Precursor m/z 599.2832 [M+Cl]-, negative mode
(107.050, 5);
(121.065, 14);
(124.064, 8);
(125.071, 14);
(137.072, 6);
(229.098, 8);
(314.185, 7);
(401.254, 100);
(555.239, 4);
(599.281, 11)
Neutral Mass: 564.3159
Formula: C28H44N4O8
Precursor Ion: C28H44ClN4O8-
Fragments: 137.072 C7H9N2O-; 125.071 C6H9N2O-; 121.065 C8H9O-; 107.050 C7H7O-
Rdbe: 9
Smiles: Cc1cc(OCCCNCC(C)(C)C(N)=O)ccc1Cc1c(OC2OC(CO)C(O)C(O)C2O)n[nH]c1C(C)C
Name: Mizagliflozin
Instrument: Orbitrap ID-X
Collision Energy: NCE 20/30/60 merged
